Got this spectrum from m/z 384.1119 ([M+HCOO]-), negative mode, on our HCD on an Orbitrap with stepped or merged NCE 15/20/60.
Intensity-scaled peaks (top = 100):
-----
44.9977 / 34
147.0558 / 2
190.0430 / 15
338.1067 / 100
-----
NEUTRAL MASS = 339.1138
CANDIDATE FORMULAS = C18H18N3O2P (+0.1 ppm), C19H18ClN3O (-0.4 ppm), C17H22FNOS2 (+3.0 ppm), C12H15ClFN9 (+4.1 ppm), C7H20F3N7OS2 (+4.2 ppm); 33 CHNOPSFCl formulas within 5 ppm
FORMULA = C19H18ClN3O
PRECURSOR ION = C20H19ClN3O3-
FRAGMENTS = 338.1067 C19H17ClN3O-; 190.0430 C11H9ClN-
SMILES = CC(NC(=O)c1cc(-c2ccc(Cl)cc2)cn1C)c1cccnc1
NAME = 4-(4-CHLOROPHENYL)-1-METHYL-N-[1-(PYRIDIN-3-YL)ETHYL]-1H-PYRROLE-2-CARBOXAMIDE
